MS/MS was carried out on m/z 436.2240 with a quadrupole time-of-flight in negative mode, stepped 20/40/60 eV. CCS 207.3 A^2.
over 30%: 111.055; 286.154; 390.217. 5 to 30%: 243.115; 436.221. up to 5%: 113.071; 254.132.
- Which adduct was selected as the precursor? [M+HCOO]-
- Neutral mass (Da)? 391.2260
- Give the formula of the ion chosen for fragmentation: C25H30N3O4-
- Major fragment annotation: 390.217 C24H28N3O2-, 286.154 C16H20N3O2-, 111.055 C5H7N2O-
- m/z 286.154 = C16H20N3O2-
- NEUTRAL_LOSSES: CH2O2 (formic acid from the adduct) to 390.217
- Write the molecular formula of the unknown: C24H29N3O2
- RDBE: 12
- Which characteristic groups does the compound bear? amide; urea; benzene ring; pyrrolidine
- SMILES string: c1ccc(C2CCC2NC(=O)NC2CCN(C(=O)CCc3ccccc3)C2)cc1
